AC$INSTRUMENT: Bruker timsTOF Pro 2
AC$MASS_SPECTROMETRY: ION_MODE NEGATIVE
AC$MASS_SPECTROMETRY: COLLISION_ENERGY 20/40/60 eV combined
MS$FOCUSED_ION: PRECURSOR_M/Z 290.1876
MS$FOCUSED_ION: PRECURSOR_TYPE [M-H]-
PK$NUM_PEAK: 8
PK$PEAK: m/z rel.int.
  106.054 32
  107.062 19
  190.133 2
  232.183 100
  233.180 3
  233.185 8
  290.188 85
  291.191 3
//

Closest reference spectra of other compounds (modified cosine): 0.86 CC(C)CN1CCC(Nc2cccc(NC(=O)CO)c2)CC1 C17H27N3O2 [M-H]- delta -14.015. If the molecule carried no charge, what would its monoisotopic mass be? 291.1947. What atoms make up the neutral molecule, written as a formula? C16H25N3O2. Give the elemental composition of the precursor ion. C16H24N3O2-. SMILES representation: CC(C)N1CCC(Nc2cccc(NC(=O)CO)c2)CC1.
